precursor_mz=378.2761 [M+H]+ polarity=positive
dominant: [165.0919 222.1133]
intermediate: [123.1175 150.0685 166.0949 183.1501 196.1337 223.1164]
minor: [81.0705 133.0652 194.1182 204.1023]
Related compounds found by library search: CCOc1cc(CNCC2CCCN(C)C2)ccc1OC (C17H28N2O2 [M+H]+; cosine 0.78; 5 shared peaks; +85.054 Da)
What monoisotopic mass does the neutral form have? 377.2678
Formulas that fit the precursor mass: C21H35N3O3 (+2.6 ppm), C21H35F4N (-4.6 ppm), C16H36ClN7O (+4.9 ppm), C16H33F2N7O (-7.0 ppm), C17H31N9O (+9.7 ppm); 18 CHNOPSFCl formulas within 10 ppm
What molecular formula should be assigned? C21H35N3O3
Assigned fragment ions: 222.1133 C12H16NO3+; 196.1337 C11H18NO2+; 183.1501 C10H19N2O+; 165.0919 C10H13O2+; 123.1175 C9H15+
Putative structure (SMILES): COc1ccc(CCN(C)C(=O)NC2CC(C)(C)NC(C)(C)C2)cc1OC
Identified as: 3-[2-(3,4-dimethoxyphenyl)ethyl]-3-methyl-1-(2,2,6,6-tetramethylpiperidin-4-yl)urea
Instrument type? Bruker timsTOF Pro 2
Which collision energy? 40 eV
Collision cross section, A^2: 187.8
